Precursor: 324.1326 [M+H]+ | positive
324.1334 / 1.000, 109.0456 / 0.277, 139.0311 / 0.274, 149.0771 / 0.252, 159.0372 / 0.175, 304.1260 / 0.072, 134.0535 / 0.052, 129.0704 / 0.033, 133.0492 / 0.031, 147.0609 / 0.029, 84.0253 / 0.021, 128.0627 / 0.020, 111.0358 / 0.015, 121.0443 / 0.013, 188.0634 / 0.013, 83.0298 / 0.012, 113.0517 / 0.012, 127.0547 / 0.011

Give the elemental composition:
C16H16F3N3O
How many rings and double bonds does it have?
9
Anyone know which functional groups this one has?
amide; benzene ring; pyrrolidine; pyrazole; aryl fluoride
Structure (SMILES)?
O=C(c1ccnn1CC(F)F)N1CCCC1c1cccc(F)c1
MS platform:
Bruker timsTOF Pro 2
Energy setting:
stepped 20/40/60 eV
CCS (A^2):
167.5
